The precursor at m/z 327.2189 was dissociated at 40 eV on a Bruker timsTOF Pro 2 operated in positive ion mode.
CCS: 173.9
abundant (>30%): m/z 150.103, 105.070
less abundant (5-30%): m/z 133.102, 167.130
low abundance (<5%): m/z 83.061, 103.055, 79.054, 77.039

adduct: [M+H]+
neutral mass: 326.2107
formula: C19H26N4O
groups: amide, benzene ring
smiles: CCc1nc2n(n1)CCCC2NC(=O)C(C)Cc1ccc(C)cc1
